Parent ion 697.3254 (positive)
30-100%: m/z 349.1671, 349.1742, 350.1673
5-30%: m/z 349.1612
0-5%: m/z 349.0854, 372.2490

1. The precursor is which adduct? [2M+H]+
2. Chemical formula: C17H21FN4O3
3. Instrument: Bruker timsTOF Pro 2
4. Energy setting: 20 eV
5. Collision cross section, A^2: 282.3
